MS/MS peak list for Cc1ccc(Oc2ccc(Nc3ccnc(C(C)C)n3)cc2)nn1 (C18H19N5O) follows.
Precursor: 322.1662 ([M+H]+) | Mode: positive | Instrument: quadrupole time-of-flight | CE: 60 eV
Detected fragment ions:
Tall [>30%]: [185.0712,130.0653,142.0528,116.0498,89.0388,156.0683,143.0604,170.0478]
Medium [5-30%]: [77.0386,144.0680,103.0544,253.1079,155.0608,90.0337,157.0757,159.0793]
CCS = 189.7
